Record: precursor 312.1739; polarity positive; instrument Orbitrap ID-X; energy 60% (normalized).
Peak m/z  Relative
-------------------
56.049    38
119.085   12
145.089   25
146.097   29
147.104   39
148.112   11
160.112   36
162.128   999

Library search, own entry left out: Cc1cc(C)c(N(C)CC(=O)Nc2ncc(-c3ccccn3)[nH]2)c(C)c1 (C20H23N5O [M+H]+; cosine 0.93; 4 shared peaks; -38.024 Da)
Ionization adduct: [M+H]+
Anyone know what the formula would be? C15H25N3O2S
Deduce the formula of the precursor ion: C15H26N3O2S+
Major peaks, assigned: 162.128 C11H16N+; 160.112 C11H14N+; 147.104 C10H13N+; 56.049 C3H6N+
Report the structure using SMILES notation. Cc1cc(C)c(N2CCN(S(=O)(=O)N(C)C)CC2)c(C)c1
